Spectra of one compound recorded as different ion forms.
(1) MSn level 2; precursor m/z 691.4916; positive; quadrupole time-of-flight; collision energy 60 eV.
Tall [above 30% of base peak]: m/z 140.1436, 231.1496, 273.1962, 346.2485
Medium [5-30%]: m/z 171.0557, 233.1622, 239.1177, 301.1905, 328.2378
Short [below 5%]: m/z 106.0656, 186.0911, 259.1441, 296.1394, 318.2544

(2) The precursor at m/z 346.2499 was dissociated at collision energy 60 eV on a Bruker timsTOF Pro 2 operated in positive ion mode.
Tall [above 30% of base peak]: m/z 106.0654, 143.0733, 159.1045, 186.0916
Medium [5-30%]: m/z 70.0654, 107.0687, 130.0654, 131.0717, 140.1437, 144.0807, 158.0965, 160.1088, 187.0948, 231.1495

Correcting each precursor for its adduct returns 345.2422 from 691.4916 as [2M+H]+; 345.2426 from 346.2499 as [M+H]+.
What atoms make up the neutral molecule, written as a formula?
C20H31N3O2
Write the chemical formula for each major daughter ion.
from the [2M+H]+ precursor, 346.2485 C20H32N3O2+; 273.1962 C17H25N2O+; 239.1177 C15H15N2O+; 231.1496 C14H19N2O+; 140.1436 C9H18N+
Which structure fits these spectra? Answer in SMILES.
CN(C)C(=O)Cc1ccc(NC2CCCN(CC(C)(C)C)C2=O)cc1
Identity:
2-(4-{[1-(2,2-dimethylpropyl)-2-oxopiperidin-3-yl]amino}phenyl)-N,N-dimethylacetamide
